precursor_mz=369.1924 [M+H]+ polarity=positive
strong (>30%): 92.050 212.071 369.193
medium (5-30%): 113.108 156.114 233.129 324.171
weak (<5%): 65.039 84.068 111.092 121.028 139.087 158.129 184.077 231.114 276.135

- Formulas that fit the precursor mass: C20H24N4O3 (+0.8 ppm), C10H22F2N10O3 (+1.9 ppm), C19H29ClN2O3 (-4.2 ppm), C17H30F2O4S (+5.0 ppm); 58 CHNOPSFCl formulas within 10 ppm
- Assigned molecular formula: C20H24N4O3
- Key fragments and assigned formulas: 324.171 C19H22N3O2+, 212.071 C13H10NO2+, 92.050 C6H6N+
- What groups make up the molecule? amide; tertiary amine; benzene ring; pyridine; piperazine
- SMILES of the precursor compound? CC(C(N)=O)N1CCN(C(=O)c2ccccc2OCc2cccnc2)CC1
- Title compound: 2-(4-{2-[(pyridin-3-yl)methoxy]benzoyl}piperazin-1-yl)propanamide
- Instrument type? Bruker timsTOF Pro 2
- Which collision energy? 20/40/60 eV combined
- Collision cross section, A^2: 180.8
